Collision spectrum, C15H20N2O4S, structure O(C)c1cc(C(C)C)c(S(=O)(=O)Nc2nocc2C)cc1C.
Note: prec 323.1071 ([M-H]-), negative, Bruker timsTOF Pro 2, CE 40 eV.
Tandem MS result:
+++, >30%	227.0750 [C11H15O3S-]; 133.1023 [C10H13-]; 148.0890 [C10H12O-]
++, 5-30%	133.0658; 164.0840; 161.0972 [C11H13O-]; 196.0568 [C10H12O2S-]; 212.0531
+, <5%	147.0822 [C10H11O-]; 163.1132 [C11H15O-]; 174.0906
CCS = 177.3
